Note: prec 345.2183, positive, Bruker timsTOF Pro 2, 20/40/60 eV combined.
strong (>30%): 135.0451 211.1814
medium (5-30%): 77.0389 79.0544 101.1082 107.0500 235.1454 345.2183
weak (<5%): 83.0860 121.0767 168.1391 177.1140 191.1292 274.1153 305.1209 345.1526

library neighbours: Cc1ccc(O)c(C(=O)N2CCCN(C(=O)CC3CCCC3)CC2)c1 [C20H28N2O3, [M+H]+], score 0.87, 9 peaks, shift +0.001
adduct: [M+H]+
formula: C20H28N2O3
precursor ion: C20H29N2O3+
fragments: 235.1454 C13H19N2O2+, 211.1814 C12H23N2O+, 135.0451 C8H7O2+, 107.0500 C7H7O+, 101.1082 C5H13N2+, 83.0860 C6H11+, 79.0544 C6H7+, 77.0389 C6H5+
smiles: Cc1cc(C(=O)N2CCCN(C(=O)CC3CCCC3)CC2)ccc1O
